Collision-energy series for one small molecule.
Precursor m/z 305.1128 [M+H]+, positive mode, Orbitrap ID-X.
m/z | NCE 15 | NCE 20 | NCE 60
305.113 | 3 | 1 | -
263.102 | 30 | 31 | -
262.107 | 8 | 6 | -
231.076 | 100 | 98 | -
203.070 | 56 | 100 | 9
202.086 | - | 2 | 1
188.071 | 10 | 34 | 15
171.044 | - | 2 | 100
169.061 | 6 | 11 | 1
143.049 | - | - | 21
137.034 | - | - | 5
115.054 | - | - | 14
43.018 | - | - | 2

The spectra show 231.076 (C12H11N2O3+) as the strongest signal at low energy, with 171.044 (C11H7O2+) taking its place at high energy.
Determine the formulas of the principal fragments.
263.102 C13H15N2O4+, 231.076 C12H11N2O3+, 203.070 C12H11O3+, 188.071 C11H10NO2+, 171.044 C11H7O2+, 169.061 C7H9N2O3+, 143.049 C10H7O+, 115.054 C9H7+
What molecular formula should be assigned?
C15H16N2O5
Structure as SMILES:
COC(=O)C1C2c3ccccc3OC1(C)NC(=O)N2C(C)=O
Name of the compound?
(Chimeric precursor selection)
